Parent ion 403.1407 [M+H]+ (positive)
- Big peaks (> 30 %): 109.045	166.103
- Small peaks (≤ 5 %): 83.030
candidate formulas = C18H27Cl2F3O2 (-1.5 ppm), C20H20F2N4OS (+2.1 ppm), C13H23F5O8 (+5.3 ppm); 168 CHNOPSFCl formulas within 10 ppm
formula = C20H20F2N4OS
fragments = 166.103 C10H13FN+
smiles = CCN(Cc1cccc(F)c1)Cc1nnc(C(=O)NCc2ccc(F)cc2)s1
instrument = Bruker timsTOF Pro 2
collision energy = 40 eV
ccs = 202.1
